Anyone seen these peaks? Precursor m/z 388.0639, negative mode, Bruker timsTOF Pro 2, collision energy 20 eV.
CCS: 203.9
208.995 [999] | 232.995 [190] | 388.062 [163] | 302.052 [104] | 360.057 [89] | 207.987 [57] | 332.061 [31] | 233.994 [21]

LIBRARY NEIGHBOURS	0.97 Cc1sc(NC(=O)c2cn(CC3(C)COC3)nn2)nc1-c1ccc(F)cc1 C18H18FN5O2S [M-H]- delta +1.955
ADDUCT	[M-H]-
NEUTRAL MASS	389.0713
FORMULA	C17H16ClN5O2S
SMILES	CC1(Cn2cc(C(=O)Nc3nc(-c4ccc(Cl)cc4)cs3)nn2)COC1
